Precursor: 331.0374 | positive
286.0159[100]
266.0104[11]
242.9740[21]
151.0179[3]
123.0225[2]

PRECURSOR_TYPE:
[M+H]+
MolecularFormula:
C10H10F4N2O4S
Formula, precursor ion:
C10H11F4N2O4S+
Characteristic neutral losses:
CH3NO (formamide (or NH3 + CO)) to 286.0159
Connectivity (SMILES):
CC(NS(=O)(=O)c1c(F)cccc1OC(F)(F)F)C(N)=O
Name:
2-[2-fluoro-6-(trifluoromethoxy)benzenesulfonamido]propanamide
MS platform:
Bruker timsTOF Pro 2
Collision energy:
20 eV
Collision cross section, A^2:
167.0
